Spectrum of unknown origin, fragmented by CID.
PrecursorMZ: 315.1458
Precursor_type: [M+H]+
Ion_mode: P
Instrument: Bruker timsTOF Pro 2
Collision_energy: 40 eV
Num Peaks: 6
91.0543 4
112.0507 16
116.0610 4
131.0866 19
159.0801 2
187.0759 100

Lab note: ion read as [M+H]+, so M = 315.1458 - 1.0073 = 314.1385 Da.
10 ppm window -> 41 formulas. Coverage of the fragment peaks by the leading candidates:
C16H18N4O3 +2.0 ppm, 100%
C11H19ClN8O +4.7 ppm, 100%
C10H19N8O2P +5.3 ppm, 100%
Tie-break: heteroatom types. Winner C16H18N4O3 (+2.0 ppm, RDBE 10); runner-up C11H19ClN8O needs more element kinds.
Major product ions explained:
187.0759 C12H11O2+, loss of C4H8N4O
131.0866 C10H11+, loss of C6H8N4O3
116.0610 C9H8+, loss of C7H11N4O3
112.0507 C4H6N3O+, loss of C12H13NO2
Annotation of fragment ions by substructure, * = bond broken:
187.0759 *C(=O)c1oc2c(C)ccc(C)c2c1C
112.0507 *CCc1n[nH]c(=O)[nH]1
The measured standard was 3,4,7-trimethyl-N-[2-(5-oxo-4,5-dihydro-1H-1,2,4-triazol-3-yl)ethyl]-1-benzofuran-2-carboxamide (C16H18N4O3), SMILES C(=O)(NCCc1n[nH]c(=O)[nH]1)c1oc2c(C)ccc(C)c2c1C.
